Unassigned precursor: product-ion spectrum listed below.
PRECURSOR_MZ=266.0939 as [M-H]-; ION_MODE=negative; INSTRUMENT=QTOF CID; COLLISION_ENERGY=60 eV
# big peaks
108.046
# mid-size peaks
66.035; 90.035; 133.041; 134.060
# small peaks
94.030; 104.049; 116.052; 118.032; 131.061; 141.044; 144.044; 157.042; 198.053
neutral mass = 267.1008
fragments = 133.041 C7H5N2O-, 108.046 C6H6NO-, 90.035 C6H4N-
formula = C15H13N3O2
smiles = c1(CC#N)ccc(NC(=O)c2ccc(C)[nH]c2=O)cc1
